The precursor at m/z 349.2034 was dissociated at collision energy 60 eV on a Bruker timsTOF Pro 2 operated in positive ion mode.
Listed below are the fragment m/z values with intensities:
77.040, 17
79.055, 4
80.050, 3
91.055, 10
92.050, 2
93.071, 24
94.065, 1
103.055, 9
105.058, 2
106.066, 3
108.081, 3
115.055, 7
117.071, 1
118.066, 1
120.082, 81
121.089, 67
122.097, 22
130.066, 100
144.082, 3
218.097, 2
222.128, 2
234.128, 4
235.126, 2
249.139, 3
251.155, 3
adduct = [M+H]+
neutral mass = 348.1950
precursor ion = C21H25N4O+
fragments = 130.066 C9H8N+, 122.097 C8H12N+, 121.089 C8H11N+, 120.082 C8H10N+, 103.055 C8H7+, 93.071 C7H9+, 91.055 C7H7+, 77.040 C6H5+
formula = C21H24N4O
rdbe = 12
groups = tertiary amine; benzene ring; pyridine
smiles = CCc1nnc(C2Cc3ccccc3CN2Cc2cc(C)cc(C)n2)o1
name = 2-[(4,6-dimethylpyridin-2-yl)methyl]-3-(5-ethyl-1,3,4-oxadiazol-2-yl)-1,2,3,4-tetrahydroisoquinoline
